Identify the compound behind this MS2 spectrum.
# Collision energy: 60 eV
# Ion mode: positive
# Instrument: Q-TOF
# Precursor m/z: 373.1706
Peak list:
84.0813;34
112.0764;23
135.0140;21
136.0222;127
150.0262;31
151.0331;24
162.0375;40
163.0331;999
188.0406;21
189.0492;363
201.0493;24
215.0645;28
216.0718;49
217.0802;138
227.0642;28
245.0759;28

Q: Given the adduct [M+H]+, what is the neutral mass? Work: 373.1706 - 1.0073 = 372.1633 Da.
formula_candidates=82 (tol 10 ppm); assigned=C19H24N4O2S; error=+3.6 ppm; rdbe=10
Fragment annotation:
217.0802 C12H13N2S+, loss of C7H12N2O2
216.0718 C12H12N2S+, loss of C7H13N2O2
189.0492 C10H9N2S+, loss of C9H16N2O2
163.0331 C8H7N2S+, loss of C11H18N2O2
136.0222 C7H6NS+, loss of C12H19N3O2
Annotation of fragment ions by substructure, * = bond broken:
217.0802 *C1CCN(c2nc3ccccc3s2)CC1
216.0718 *C1CCN(c2nc3ccccc3s2)CC1
136.0222 *c1nc2ccccc2s1
It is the C19H24N4O2S compound drawn as c1cccc2sc(N3CCC(C(=O)N4CCCC(C(N)=O)C4)CC3)nc12.
